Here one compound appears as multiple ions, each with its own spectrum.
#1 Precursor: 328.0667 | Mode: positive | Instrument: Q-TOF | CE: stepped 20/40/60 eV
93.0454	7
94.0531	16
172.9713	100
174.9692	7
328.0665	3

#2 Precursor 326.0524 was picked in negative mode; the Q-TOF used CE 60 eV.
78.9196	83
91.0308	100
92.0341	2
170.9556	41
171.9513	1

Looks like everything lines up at 327.0594 from 328.0667 as [M+H]+, 327.0597 from 326.0524 as [M-H]- neutral.
FORMULA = C13H18BrN3O2
FRAGMENTS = from the [M+H]+ precursor, 172.9713 C5H6BrN2+; 94.0531 C5H6N2+; 93.0454 C5H5N2+
SMILES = CCC1(NC(=O)Nc2ccncc2Br)CCOCC1
